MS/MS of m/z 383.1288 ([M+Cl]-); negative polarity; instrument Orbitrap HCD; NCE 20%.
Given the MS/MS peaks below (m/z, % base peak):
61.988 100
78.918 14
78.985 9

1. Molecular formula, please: C17H21FN4O3
2. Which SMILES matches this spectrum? c1(C)onc(C)c1CC(=O)NC1CCC(Oc2ncc(F)cn2)CC1
